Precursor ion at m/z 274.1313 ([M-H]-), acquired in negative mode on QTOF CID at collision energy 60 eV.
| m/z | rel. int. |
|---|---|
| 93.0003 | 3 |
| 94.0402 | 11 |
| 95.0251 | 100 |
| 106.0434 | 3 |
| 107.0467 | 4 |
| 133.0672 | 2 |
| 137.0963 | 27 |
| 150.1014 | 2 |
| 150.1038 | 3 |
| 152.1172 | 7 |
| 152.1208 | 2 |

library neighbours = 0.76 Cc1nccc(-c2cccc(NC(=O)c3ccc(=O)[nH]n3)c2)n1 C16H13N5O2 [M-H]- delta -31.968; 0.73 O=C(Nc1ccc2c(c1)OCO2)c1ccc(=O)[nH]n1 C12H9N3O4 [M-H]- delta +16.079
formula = C13H17N5O2
fragments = 150.1038 C8H12N3-; 95.0251 C4H3N2O-; 94.0402 C4H4N3-
smiles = CC(C)Cc1cc(NC(=O)c2ccc(=O)[nH]n2)n(C)n1
